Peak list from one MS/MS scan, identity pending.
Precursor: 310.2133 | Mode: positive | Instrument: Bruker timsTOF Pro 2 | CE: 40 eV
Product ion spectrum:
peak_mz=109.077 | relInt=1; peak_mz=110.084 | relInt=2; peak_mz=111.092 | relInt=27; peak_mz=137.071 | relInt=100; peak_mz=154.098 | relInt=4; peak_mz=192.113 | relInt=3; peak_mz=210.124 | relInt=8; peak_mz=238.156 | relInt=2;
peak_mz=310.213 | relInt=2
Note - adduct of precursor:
[M+H]+
Note: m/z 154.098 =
C7H12N3O+
What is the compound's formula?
C16H27N3O3
Present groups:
amide, alcohol, pyrazole
Report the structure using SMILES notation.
CCOC1CC(O)(CNC(=O)c2c(C)nn(C)c2C)C1(C)C
